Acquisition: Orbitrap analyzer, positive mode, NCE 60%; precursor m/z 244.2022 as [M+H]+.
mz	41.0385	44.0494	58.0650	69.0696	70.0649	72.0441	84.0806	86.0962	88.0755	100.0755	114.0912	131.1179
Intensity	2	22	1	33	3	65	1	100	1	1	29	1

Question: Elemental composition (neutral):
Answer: C12H25N3O2
Question: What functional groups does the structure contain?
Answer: amide; primary amine; tertiary amine; morpholine
Question: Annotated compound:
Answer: (2S,3S)-2-Amino-3-methyl-N-(2-morpholinoethyl)pentanamide
Question: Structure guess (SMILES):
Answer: CCC(C)C(N)C(=O)NCCN1CCOCC1
